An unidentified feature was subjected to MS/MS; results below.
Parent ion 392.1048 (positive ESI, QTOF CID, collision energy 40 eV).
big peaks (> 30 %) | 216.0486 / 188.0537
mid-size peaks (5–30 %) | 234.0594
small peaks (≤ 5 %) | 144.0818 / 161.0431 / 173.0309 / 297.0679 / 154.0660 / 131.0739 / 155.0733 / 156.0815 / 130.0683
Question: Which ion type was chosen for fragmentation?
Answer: [M+H]+
Question: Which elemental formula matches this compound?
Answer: C19H16F3N3OS
Question: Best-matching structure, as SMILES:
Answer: c1cccnc1N(CC(F)(F)F)C(=O)c1csc(-c2ccc(C)cc2C)n1
